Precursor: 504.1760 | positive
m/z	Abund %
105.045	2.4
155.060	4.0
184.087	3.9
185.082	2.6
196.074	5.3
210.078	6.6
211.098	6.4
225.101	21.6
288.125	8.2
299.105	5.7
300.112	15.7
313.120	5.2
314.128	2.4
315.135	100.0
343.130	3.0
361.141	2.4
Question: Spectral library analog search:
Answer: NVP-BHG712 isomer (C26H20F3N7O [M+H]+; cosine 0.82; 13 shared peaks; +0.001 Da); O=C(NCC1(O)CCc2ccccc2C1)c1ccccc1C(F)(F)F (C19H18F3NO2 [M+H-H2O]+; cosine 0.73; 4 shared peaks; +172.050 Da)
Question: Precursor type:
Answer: [M+H]+
Question: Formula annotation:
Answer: C26H20F3N7O
Question: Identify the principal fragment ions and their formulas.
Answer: 343.130 C19H15N6O+, 225.101 C14H13N2O+, 210.078 C11H8N5+
Question: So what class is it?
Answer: Benzenoids > Benzene and substituted derivatives > Anilides
Question: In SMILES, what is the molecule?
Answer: Cc1ccc(C(=O)Nc2cccc(C(F)(F)F)c2)cc1Nc1nc(-c2cccnc2)nc2c1cnn2C
Question: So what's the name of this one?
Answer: NVP-BHG712
Question: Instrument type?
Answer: Orbitrap ID-X
Question: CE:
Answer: NCE 60
